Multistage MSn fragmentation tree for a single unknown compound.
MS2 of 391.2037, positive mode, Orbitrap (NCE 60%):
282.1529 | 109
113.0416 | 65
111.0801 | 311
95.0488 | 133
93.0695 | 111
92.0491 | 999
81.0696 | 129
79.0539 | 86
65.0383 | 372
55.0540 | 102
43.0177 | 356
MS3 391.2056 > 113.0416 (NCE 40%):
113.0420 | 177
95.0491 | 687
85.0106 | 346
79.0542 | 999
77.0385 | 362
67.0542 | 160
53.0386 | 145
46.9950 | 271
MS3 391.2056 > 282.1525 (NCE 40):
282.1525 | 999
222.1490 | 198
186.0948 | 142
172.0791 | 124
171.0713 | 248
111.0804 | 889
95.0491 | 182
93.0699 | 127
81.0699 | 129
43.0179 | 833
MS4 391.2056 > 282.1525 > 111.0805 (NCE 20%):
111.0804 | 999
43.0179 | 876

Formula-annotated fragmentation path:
C21H31N2O3S+ -(C6H7NO)-> C15H24NO2S+ -(C8H13NOS)-> C7H11O+
Determine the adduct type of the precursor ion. [M+H]+
Assigned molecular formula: C21H30N2O3S
Assigned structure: CC12CC(CN3CCOC4(CCS(=O)(=Nc5ccccc5)CC4)C3)(CO1)C2
